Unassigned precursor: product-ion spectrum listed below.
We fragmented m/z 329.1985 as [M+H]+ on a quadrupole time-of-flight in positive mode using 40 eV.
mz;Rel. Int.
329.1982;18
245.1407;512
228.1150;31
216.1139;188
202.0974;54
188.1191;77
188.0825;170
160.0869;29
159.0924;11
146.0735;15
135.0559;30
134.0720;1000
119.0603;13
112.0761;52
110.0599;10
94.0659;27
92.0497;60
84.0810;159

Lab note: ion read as [M+H]+, so M = 329.1985 - 1.0073 = 328.1912 Da.
10 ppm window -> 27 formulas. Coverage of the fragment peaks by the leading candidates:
C16H29N2O3P -1.1 ppm, 100%
C11H24N10S +1.9 ppm, 98%
C18H24N4O2 +4.0 ppm, 100%
Equal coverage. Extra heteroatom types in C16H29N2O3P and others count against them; C18H24N4O2 stands (+4.0 ppm, RDBE 9).
Identify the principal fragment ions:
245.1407 C13H17N4O+, loss of C5H8O
216.1139 C12H14N3O+, loss of C6H11NO
202.0974 C11H12N3O+, loss of C7H13NO
188.1191 C11H14N3+, loss of C7H11NO2
188.0825 C10H10N3O+, loss of C8H15NO
134.0720 C7H8N3+, loss of C11H17NO2
112.0761 C6H10NO+, loss of C12H15N3O
92.0497 C6H6N+, loss of C12H19N3O2
84.0810 C5H10N+, loss of C13H15N3O2; tetrahydropyridinium (piperidine type)
Answer: 2,2-dimethyl-1-{3-[3-(3-methylpyridin-2-yl)-1,2,4-oxadiazol-5-yl]piperidin-1-yl}propan-1-one; C18H24N4O2; Cc1cccnc1-c1noc(C2CCCN(C(=O)C(C)(C)C)C2)n1
